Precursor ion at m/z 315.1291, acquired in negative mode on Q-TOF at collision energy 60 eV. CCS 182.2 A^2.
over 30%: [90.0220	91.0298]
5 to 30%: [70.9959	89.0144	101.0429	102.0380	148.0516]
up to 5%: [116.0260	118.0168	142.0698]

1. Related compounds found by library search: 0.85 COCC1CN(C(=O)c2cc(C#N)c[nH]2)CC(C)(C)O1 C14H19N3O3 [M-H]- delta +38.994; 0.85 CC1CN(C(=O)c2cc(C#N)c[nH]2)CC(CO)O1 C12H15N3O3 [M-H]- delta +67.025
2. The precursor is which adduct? [M-H]-
3. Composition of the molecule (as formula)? C16H20N4OS
4. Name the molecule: 4-cyano-N-methyl-N-{1-[4-methyl-2-(propan-2-yl)-1,3-thiazol-5-yl]ethyl}-1H-pyrrole-2-carboxamide
5. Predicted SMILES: Cc1nc(C(C)C)sc1C(C)N(C)C(=O)c1cc(C#N)c[nH]1
